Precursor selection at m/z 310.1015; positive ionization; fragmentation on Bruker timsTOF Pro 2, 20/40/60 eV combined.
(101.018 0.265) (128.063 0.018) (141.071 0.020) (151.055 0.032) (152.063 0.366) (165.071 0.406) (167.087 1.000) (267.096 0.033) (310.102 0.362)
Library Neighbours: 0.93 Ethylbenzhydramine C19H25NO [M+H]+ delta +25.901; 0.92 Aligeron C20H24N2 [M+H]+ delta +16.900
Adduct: [M+H]+
Candidate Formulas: C12H18F2NO4P (+0.2 ppm), C11H14F3N3O4 (+1.9 ppm), C17H15N3OS (+2.1 ppm); 49 CHNOPSFCl formulas within 10 ppm
Formula: C17H15N3OS
Smiles: c1cccc(C(NC(=O)c2snnc2C)c2ccccc2)c1
